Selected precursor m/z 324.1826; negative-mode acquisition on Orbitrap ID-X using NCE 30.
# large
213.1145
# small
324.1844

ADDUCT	[M-H]-
CANDIDATE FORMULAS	C14H28FNO6 (-0.6 ppm), C10H27N7O3S (+0.8 ppm), C18H23N5O (-1.2 ppm), C17H27NO5 (+2.9 ppm); 10 CHNOPSFCl formulas within 5 ppm
FORMULA	C18H23N5O
FRAGMENTS	213.1145 C12H13N4-
GROUPS	urea, benzene ring, pyrrolidine
SMILES	O=C(NC1CCCC1)N1CCCC1c1nc(-c2ccccc2)n[nH]1
